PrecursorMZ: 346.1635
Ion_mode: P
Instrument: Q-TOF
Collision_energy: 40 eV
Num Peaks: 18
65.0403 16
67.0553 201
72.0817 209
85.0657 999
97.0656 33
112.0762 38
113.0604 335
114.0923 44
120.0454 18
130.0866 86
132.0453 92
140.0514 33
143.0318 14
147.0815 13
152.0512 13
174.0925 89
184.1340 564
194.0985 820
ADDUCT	[M+H]+
FORMULA	C17H22F3NO3
RDBE	6
SMILES	CCC(CNC(=O)C1CCOCC1)Oc1ccccc1C(F)(F)F
